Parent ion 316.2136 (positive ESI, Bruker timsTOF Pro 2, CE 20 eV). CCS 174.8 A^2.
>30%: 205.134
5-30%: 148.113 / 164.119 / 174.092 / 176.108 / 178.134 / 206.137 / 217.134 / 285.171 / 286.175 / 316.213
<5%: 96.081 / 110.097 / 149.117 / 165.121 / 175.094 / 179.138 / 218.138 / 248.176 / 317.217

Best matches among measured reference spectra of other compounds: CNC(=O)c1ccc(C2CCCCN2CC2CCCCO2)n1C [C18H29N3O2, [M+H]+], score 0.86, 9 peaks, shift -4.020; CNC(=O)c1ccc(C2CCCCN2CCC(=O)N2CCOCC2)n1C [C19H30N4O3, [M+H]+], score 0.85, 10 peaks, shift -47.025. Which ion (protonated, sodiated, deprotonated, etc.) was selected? [M+H]+. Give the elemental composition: C17H25N5O. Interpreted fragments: 285.171 C16H21N4O+; 217.134 C13H17N2O+; 205.134 C12H17N2O+; 178.134 C10H16N3+; 164.119 C9H14N3+. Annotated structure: Cn1c(C(=O)NC)ccc1C1CCCCN1CCn1cccn1.
